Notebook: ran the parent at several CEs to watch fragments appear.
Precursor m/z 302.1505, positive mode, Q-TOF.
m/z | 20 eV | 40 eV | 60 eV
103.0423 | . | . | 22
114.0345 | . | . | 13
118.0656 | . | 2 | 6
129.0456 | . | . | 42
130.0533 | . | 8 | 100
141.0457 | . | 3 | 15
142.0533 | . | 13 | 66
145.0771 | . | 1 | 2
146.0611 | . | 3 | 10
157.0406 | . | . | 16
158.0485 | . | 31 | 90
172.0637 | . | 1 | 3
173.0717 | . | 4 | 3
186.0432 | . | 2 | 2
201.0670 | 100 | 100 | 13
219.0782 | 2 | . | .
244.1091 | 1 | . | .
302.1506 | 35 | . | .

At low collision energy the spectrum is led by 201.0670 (C11H9N2O2+); at high energy, 130.0533 (C8H6N2+) takes over.
So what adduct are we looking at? [M+H]+. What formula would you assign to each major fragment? 201.0670 C11H9N2O2+, 158.0485 C9H6N2O+, 157.0406 C9H5N2O+, 142.0533 C9H6N2+, 141.0457 C9H5N2+, 130.0533 C8H6N2+, 129.0456 C8H5N2+. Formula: C16H19N3O3. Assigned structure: COc1ccc(-n2ccc(C(=O)N3CCOCC3C)n2)cc1.
